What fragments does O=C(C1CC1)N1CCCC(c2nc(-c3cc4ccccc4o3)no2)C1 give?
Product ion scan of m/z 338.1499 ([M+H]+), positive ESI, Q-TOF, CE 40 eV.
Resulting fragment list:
>30% | 84.081; 112.076
5-30% | 152.108
<5% | 69.034; 110.061
CCS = 177.5
